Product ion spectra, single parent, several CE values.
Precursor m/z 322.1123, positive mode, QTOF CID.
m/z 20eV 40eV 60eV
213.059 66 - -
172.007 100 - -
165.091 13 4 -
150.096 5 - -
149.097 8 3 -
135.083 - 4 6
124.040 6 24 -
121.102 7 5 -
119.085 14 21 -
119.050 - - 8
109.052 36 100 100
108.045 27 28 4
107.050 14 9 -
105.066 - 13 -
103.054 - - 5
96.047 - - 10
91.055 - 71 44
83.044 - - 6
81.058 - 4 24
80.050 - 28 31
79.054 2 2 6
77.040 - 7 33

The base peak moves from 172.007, C6H6NO3S+, at the lowest energy to 109.052, C6H7NO+, at the highest.
- How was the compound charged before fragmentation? [M+H]+
- Peak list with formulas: 213.059 C10H13O3S+; 172.007 C6H6NO3S+; 119.085 C9H11+; 109.052 C6H7NO+; 108.045 C6H6NO+; 107.050 C7H7O+; 91.055 C7H7+; 81.058 C5H7N+
- Top-ranked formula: C16H19NO4S
- Best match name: N-(3-hydroxyphenyl)-2-methoxy-5-(propan-2-yl)benzene-1-sulfonamide
- Tentative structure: COc1ccc(C(C)C)cc1S(=O)(=O)Nc1cccc(O)c1
